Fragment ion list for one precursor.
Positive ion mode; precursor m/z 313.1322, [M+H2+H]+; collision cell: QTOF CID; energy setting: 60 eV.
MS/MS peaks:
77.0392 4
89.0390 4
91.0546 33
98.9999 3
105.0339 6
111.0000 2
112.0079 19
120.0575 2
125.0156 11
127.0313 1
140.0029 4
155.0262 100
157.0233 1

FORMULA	C15H19ClN2O3
SMILES	CCOc1cc(Cl)ccc1C(=O)N1CCNC(=O)CC1C
